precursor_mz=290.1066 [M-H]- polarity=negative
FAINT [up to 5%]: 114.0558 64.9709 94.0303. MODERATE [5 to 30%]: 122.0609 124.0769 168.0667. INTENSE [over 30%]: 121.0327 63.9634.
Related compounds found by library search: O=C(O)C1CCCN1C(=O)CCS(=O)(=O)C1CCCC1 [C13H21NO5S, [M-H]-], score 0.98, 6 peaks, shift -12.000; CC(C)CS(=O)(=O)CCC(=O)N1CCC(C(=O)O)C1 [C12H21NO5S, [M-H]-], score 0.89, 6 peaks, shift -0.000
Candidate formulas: C12H21NO5S (-0.6 ppm), C14H23Cl2NO (-6.2 ppm), C6H19F2N7S2 (+9.4 ppm); 28 CHNOPSFCl formulas within 10 ppm
Anyone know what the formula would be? C12H21NO5S
Assigned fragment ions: 168.0667 C8H10NO3-; 124.0769 C7H10NO-; 122.0609 C7H8NO-; 121.0327 C4H9O2S-; 63.9634 O2S-
Annotated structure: CC(C)CS(=O)(=O)CCC(=O)N1CCCC1C(=O)O
MS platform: Bruker timsTOF Pro 2
Which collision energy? 40 eV
CCS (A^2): 162.8
